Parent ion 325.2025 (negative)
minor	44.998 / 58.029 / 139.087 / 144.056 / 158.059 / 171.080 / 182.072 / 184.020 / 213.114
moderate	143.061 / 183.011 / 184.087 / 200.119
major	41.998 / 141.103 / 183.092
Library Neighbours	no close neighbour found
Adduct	[M-H]-
Neutral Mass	326.2107
Formula	C19H26N4O
Precursor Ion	C19H25N4O-
Fragments	200.119 C12H14N3-; 184.087 C11H10N3-; 183.092 C12H11N2-; 141.103 C7H13N2O-; 41.998 CNO-
Rdbe	9
Instrument	Orbitrap ID-X
Collision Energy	NCE 60%
